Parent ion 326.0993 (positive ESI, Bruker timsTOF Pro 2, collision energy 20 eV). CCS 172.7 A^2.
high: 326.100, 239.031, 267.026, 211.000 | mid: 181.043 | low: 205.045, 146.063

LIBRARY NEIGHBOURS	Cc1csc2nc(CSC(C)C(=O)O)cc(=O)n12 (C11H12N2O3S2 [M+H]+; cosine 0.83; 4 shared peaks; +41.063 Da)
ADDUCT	[M+H]+
FORMULA	C14H19N3O2S2
PRECURSOR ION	C14H20N3O2S2+
GROUPS	amide; thioether; thiazole; pyrimidine
SMILES	CCCNC(=O)C(C)SCc1cc(=O)n2c(C)csc2n1
